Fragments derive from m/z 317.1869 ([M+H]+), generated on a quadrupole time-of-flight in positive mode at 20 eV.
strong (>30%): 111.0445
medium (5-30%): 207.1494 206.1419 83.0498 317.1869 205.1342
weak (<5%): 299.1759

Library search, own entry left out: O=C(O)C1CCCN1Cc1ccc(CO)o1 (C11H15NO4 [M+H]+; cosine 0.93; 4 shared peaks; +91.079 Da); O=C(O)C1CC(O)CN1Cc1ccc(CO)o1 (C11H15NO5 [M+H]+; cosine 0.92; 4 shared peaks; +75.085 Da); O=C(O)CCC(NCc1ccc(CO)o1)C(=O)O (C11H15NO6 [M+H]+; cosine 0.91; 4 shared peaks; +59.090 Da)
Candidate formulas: C8H25FN8O2S (-2.8 ppm), C18H24N2O3 (+2.9 ppm), C12H26F2N2O5 (-4.3 ppm), C16H21FN6 (-4.9 ppm); 25 CHNOPSFCl formulas within 10 ppm
Which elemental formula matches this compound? C18H24N2O3
Proposed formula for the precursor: C18H25N2O3+
Fragment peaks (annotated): 207.1494 C12H19N2O+; 206.1419 C12H18N2O+; 205.1342 C12H17N2O+; 111.0445 C6H7O2+; 83.0498 C5H7O+
Total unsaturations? 8
List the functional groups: alcohol, aniline nitrogen, benzene ring, piperidine, furan
Can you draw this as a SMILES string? OCc1ccc(CNc2ccccc2N2CCC(CO)CC2)o1
